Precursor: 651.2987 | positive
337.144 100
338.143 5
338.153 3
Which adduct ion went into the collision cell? [2M+Na]+
What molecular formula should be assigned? C17H19FN4O
Formula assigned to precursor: C34H38F2N8NaO2+
Instrument: Bruker timsTOF Pro 2
Energy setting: stepped 20/40/60 eV
Collision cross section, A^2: 271.9
